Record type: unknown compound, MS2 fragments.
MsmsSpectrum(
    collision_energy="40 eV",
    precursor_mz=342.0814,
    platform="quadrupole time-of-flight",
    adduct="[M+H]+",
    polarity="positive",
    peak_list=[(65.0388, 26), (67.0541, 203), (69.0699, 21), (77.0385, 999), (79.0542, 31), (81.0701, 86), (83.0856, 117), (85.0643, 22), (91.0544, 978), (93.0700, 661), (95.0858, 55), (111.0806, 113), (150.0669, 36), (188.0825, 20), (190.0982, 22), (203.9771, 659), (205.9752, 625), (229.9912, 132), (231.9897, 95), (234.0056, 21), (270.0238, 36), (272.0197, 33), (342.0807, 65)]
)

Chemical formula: C14H20BrN3O2. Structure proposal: CCOC1CC(Nc2cnn(C)c(=O)c2Br)C12CCC2.
